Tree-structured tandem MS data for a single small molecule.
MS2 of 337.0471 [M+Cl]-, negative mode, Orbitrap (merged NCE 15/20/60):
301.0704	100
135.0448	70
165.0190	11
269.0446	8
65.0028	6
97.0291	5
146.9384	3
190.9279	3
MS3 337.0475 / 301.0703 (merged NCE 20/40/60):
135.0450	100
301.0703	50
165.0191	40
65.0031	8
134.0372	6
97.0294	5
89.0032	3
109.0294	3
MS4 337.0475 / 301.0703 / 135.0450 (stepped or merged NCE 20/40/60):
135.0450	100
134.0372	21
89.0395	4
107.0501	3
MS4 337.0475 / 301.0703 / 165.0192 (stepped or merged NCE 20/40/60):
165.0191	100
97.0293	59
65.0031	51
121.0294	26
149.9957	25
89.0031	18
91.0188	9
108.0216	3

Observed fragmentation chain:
C16H14ClO6-, minus ClH gives C16H13O6-, minus C8H6O4 gives C8H7O2-
C16H14ClO6-, minus ClH gives C16H13O6-, minus C8H8O2 gives C8H5O4-
1. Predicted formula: C16H14O6
2. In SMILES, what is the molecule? COc1cc(O)c2c(c1)OC(c1cc(O)cc(O)c1)CC2=O
3. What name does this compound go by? Blumeatin
4. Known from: Vitex agnus-castus, Dodonaea viscosa
